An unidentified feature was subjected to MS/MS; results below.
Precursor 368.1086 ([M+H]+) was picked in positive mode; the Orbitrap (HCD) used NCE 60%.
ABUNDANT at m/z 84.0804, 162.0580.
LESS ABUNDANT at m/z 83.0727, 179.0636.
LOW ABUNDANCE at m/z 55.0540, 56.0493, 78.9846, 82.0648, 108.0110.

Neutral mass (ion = [M+H]+): 368.1086 - 1.0073 = 367.1013 Da.
Formula: C16H21N3O3S2, -3.0 ppm, RDBE 8 (one of 59 candidates at 5 ppm).
Which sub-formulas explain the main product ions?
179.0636 C9H11N2S+, loss of C7H11NO3S
162.0580 C6H12NO2S+, loss of C10H10N2OS
84.0804 C5H10N+, loss of C11H12N2O3S2; tetrahydropyridinium (piperidine type)
83.0727 C5H9N+, loss of C11H13N2O3S2
56.0493 C3H6N+, loss of C13H16N2O3S2
Bond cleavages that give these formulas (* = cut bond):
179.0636 *Nc1nc2cc(C)cc(C)c2s1
162.0580 *C1CCCCN1S(C)(=O)=O
84.0804 *C1CCCCN1*
83.0727 *C1CCCCN1*
Structure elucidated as c12sc(NC(=O)C3CCCCN3S(C)(=O)=O)nc1cc(C)cc2C; its formula is C16H21N3O3S2.
